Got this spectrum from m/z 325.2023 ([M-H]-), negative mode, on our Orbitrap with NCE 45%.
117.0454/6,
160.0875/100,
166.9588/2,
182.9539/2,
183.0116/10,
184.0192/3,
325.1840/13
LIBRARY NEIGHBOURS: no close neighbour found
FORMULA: C19H26N4O
FRAGMENTS: 160.0875 C9H10N3-; 117.0454 C7H5N2-
